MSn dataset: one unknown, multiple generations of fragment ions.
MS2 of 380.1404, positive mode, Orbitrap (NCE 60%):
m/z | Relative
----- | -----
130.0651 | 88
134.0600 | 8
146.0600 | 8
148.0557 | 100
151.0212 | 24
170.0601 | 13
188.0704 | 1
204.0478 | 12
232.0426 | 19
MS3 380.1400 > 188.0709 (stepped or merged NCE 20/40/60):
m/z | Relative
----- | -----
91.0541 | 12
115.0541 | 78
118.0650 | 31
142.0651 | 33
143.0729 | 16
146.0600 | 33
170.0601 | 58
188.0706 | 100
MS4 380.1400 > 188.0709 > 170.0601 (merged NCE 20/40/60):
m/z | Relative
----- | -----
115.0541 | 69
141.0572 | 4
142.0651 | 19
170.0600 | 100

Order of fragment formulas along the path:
C21H19FN3O3+ -(C10H9FN2O)-> C11H10NO2+ -(H2O)-> C11H8NO+
{"adduct": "[M+H]+", "formula": "C21H18FN3O3", "smiles": "n1(CC(=O)NC(Cc2c[nH]c3ccccc23)C(=O)O)ccc2ccc(F)cc21"}
